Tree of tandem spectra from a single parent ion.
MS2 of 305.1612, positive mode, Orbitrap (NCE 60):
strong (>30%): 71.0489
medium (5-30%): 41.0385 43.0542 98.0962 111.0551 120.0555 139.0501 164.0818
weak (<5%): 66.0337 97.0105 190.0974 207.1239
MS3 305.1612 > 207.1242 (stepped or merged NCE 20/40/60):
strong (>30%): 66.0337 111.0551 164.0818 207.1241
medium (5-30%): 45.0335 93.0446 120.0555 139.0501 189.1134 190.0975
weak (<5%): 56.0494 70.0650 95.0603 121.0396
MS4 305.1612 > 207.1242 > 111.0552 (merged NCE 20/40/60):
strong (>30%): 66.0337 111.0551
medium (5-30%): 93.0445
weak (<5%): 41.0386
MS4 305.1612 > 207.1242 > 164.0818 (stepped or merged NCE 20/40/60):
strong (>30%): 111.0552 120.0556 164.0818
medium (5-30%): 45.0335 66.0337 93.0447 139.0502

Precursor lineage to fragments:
C15H21N4O3+ -(C5H6O2)-> C10H15N4O+ -(C5H8N2)-> C5H7N2O+
C15H21N4O3+ -(C5H6O2)-> C10H15N4O+ -(C2H5N)-> C8H10N3O+
{"adduct": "[M+H]+", "formula": "C15H20N4O3", "smiles": "Cc1cncc(C(=O)N2CCN(C(=O)C3CCCO3)CC2)n1"}
